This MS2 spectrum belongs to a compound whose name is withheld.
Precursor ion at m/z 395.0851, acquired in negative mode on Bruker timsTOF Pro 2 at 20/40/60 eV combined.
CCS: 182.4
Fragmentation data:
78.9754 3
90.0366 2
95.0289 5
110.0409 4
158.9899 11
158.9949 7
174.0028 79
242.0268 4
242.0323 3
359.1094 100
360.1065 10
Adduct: [M+Cl]-
Formula: C15H21FN2O5S
Smiles: O=C(CCCNS(=O)(=O)c1ccc(F)cc1)NC1(CO)CCOC1
